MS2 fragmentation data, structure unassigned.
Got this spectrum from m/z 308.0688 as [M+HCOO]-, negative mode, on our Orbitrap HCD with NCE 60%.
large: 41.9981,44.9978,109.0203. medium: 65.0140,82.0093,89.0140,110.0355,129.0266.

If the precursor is [M+HCOO]-, then M = 308.0688 - 44.9982 = 263.0706 Da.
Mass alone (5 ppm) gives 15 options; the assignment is C9H11F2N3O4, error -4.4 ppm, RDBE 5.
Sub-formulas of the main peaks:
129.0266 C5H3F2N2-, loss of C5H9NO6
110.0355 C4H4N3O-, loss of C6H8F2O5
89.0140 C5HN2-, loss of C5H11F2NO6
65.0140 C3HN2-, loss of C7H11F2NO6
41.9981 CNO-, loss of C9H12F2N2O5; cyanate
Annotated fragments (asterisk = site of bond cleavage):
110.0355 *n1ccc(N)nc1=O
Answer: gemcitabine; C9H11F2N3O4; c1cc(N)nc(=O)n1C1OC(CO)C(O)C1(F)F
Family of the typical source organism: Trichocomaceae
